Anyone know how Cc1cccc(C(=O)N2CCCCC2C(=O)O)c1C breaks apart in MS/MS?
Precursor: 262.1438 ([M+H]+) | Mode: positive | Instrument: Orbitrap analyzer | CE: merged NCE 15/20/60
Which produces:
79.0539:10[C6H7+] 95.0488:3[C6H7O+] 103.0539:6[C8H7+] 105.0695:58[C8H9+] 123.0801:6 133.0644:100[C9H9O+] 262.1435:11[C15H20NO3+]
